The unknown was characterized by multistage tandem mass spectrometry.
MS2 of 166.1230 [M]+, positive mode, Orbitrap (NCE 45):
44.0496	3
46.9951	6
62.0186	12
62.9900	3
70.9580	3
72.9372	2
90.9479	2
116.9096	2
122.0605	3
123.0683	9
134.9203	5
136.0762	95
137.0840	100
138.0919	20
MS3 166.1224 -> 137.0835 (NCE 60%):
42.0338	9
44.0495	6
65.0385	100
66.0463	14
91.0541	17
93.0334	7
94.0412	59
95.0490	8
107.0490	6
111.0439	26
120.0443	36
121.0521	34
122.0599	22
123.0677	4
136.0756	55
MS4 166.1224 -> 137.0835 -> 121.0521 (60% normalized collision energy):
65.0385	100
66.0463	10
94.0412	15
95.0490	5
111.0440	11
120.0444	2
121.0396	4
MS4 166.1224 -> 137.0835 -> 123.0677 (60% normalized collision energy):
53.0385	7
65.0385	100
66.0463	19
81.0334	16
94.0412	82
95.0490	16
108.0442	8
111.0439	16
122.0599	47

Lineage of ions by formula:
C10H16NO+ -(C2H5)-> C8H11NO+ -(CH4)-> C7H7NO+
C10H16NO+ -(C2H5)-> C8H11NO+ -(CH2)-> C7H9NO+
Formula	C10H16NO+
Smiles	CC[N+](C)(C)c1cccc(O)c1
Name	edrophonium
